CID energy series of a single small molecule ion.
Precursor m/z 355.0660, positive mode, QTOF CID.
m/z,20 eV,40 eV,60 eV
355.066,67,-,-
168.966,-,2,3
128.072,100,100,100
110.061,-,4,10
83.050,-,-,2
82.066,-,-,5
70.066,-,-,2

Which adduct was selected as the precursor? [M+H]+. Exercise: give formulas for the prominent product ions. 128.072 C6H10NO2+. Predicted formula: C15H19BrN2O3. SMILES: CN(Cc1ccccc1Br)C(=O)CN1CCC(C(=O)O)C1.
